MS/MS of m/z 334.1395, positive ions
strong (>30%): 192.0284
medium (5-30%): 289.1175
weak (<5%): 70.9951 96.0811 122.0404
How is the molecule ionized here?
[M+H]+
What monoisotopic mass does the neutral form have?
333.1311
Which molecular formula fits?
C17H20FN3OS
Annotate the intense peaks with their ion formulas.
289.1175 C16H18FN2S+, 192.0284 C10H7FNS+
Which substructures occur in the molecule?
amide, tertiary amine, benzene ring, piperidine, thiazole, aryl fluoride
Tentative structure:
O=C(N)C1(C)CCCCN1Cc1csc(-c2ccc(F)cc2)n1
So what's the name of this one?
1-{[2-(4-fluorophenyl)-1,3-thiazol-4-yl]methyl}-2-methylpiperidine-2-carboxamide
Instrument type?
Bruker timsTOF Pro 2
Energy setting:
40 eV
Collision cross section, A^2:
177.5
